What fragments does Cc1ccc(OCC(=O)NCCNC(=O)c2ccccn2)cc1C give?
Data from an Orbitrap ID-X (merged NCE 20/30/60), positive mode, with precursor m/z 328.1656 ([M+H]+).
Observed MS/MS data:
big peaks (>30%): 85.0519; 149.0708; 206.1177; 310.1551; 328.1654
mid-size peaks (5-30%): 44.0493; 56.0492; 96.0440; 105.0443; 105.0695; 124.0390; 135.0802; 148.0869; 160.0869; 178.0977; 188.0819; 205.1337
small peaks (<5%): 84.0679; 107.0852; 123.0552
